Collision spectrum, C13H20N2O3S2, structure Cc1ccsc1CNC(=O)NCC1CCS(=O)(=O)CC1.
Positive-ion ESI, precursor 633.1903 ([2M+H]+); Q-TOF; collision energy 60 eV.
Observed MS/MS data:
+++ (> 30 %)	111.027 / 190.054
++ (5–30 %)	147.048
+ (≤ 5 %)	77.039 / 81.070 / 113.022 / 164.074 / 219.079
Ion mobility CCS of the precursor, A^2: 237.8
